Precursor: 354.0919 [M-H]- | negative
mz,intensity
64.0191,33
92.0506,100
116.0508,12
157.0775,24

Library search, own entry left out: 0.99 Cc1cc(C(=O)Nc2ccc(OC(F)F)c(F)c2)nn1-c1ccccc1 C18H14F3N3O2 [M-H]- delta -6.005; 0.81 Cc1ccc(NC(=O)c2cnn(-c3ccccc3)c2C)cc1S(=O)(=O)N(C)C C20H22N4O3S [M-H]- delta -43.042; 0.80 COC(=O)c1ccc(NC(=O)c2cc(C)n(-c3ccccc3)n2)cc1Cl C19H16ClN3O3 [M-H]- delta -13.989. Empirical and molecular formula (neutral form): C18H17N3O3S. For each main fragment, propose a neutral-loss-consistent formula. 157.0775 C10H9N2-; 64.0191 C4H2N-. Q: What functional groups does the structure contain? amide, sulfonamide, benzene ring, pyrazole. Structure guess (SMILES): Cc1ccc(S(=O)(=O)NC(=O)c2cc(C)n(-c3ccccc3)n2)cc1. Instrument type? Orbitrap ID-X. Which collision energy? NCE 60.
